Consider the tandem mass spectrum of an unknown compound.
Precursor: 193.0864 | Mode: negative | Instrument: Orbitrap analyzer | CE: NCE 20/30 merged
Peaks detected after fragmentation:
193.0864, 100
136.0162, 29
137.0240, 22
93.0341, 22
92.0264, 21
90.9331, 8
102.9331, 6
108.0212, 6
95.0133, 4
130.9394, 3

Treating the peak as [M-H]- leaves a neutral of 193.0864 + 1.0073 = 194.0937 Da.
Note: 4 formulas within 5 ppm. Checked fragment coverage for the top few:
C6H15ClN4O +1.2 ppm, 0%
C9H16F2S -2.1 ppm, 42%
C5H15N4O2P +2.1 ppm, 0%
C11H14O3 -3.2 ppm, 85%
The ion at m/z 93.0341 discriminates the candidates: C11H14O3 gives C6H5O-, while C9H16F2S offers no subformula.
Highest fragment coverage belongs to C11H14O3, which deviates by -3.2 ppm and has RDBE 5.
Breaking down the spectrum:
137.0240 C7H5O3-, loss of butene (C4H8)
136.0162 C7H4O3-, loss of C4H9
108.0212 C6H4O2-, loss of C5H9O
93.0341 C6H5O-, loss of C5H8O2
92.0264 C6H4O-, loss of C5H9O2
The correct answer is Butyl 4-hydroxybenzoate, C11H14O3, SMILES CCCCOC(=O)c1ccc(O)cc1.
Compound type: Benzoic acids and derivatives
Organisms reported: Strychnos cathayensis, Carica papaya
